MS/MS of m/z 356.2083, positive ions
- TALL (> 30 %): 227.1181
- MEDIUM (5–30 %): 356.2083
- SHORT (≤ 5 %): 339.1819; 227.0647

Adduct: [M+H]+
Formula: C19H25N5O2
Smiles: CC(C)(C)c1nn(-c2ccccc2)cc1C(=O)NC1CCN(C(N)=O)C1
Instrument: Orbitrap ID-X
Collision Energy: NCE 15%
